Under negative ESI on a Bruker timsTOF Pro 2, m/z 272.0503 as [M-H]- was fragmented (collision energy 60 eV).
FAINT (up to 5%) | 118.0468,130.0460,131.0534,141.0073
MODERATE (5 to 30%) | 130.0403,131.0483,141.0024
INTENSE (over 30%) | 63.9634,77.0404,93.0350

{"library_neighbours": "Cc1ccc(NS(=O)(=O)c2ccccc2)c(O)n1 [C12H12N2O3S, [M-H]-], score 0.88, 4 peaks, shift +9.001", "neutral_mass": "273.0572", "candidate_formulas": "C13H11N3O2S (+1.4 ppm), C8H6F3N7O (-3.7 ppm), C8H17FNO4PS (-8.9 ppm); 34 CHNOPSFCl formulas within 10 ppm", "formula": "C13H11N3O2S", "smiles": "O=S(=O)(Nc1cccc2[nH]cnc12)c1ccccc1"}
